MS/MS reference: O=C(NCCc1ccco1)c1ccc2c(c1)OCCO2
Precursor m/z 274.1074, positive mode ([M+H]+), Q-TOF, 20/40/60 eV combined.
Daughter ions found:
<mz_array>163.040 180.066 95.050 137.061 107.014 135.045 274.109 93.034 77.040</mz_array>
<intensity_array>100 73 47 42 23 19 5 4 3</intensity_array>
<assignment>"C9H7O3+" "C9H10NO3+" "C6H7O+" "C8H9O2+" "C6H3O2+" "C8H7O2+" "C15H16NO4+" "C6H5O+" "C6H5+"</assignment>
Ion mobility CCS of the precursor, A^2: 161.8
